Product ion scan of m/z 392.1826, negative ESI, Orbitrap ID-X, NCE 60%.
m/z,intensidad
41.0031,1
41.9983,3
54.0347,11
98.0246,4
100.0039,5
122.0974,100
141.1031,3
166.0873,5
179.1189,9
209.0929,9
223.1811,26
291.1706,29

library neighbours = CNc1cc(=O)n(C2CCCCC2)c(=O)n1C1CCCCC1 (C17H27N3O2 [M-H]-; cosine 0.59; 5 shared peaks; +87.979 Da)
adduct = [M-H]-
candidate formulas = C19H27N3O6 (-0.3 ppm), C20H23N7O2 (-3.7 ppm), C10H26F3N9O2S (+4.2 ppm); 40 CHNOPSFCl formulas within 5 ppm
formula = C19H27N3O6
class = Amino acids, peptides, and analogues
smiles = O=C(NCC(=O)O)C1C(=O)N(C2CCCCC2)C(=O)N(C2CCCCC2)C1=O
name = Daprodustat
